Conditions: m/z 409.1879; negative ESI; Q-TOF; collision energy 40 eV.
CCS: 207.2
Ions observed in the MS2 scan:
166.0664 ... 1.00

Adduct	[M+HCOO]-
Neutral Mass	364.1899
Formula	C21H24N4O2
Smiles	CN1CC(NC(=O)NCCn2c3ccccc3c3ccccc32)CCC1=O
Name	3-[2-(9H-carbazol-9-yl)ethyl]-1-(1-methyl-6-oxopiperidin-3-yl)urea
